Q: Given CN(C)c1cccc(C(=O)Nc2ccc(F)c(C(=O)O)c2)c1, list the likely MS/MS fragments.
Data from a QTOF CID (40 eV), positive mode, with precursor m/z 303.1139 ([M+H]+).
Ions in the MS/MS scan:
Intense [over 30%] | 106.066 120.082 134.061
Moderate [5 to 30%] | 77.039 [C6H5+] 79.055 [C6H7+] 105.058 118.065 [C8H8N+] 122.097 148.076 154.030 [C7H5FNO2+] 285.103 [C16H14FN2O2+]
Faint [up to 5%] | 91.054 [C7H7+]
Collision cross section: 170.5
